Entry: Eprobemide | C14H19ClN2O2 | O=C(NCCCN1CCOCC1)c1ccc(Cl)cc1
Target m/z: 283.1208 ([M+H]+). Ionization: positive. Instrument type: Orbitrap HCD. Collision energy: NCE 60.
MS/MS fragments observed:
strong (>30%): 138.994 [C7H4ClO+]
medium (5-30%): 196.052 [C10H11ClNO+]
